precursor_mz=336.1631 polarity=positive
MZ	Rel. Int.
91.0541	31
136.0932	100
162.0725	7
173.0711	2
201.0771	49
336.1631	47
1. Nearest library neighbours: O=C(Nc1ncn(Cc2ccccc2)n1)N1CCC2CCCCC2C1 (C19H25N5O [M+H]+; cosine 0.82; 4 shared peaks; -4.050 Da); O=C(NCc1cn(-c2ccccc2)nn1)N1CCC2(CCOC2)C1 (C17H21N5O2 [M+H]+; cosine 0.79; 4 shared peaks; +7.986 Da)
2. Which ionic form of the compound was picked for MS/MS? [M+H]+
3. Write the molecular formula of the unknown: C16H19F2N5O
4. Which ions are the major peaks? 201.0771 C10H9N4O+; 162.0725 C7H10F2NO+; 136.0932 C6H12F2N+; 91.0541 C7H7+
5. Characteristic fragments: 91.0541 = benzyl/tropylium
6. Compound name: N-(1-benzyl-1H-1,2,3-triazol-4-yl)-2-(difluoromethyl)piperidine-1-carboxamide
7. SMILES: O=C(Nc1cn(Cc2ccccc2)nn1)N1CCCCC1C(F)F
8. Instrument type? Orbitrap ID-X
9. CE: 20% (normalized)
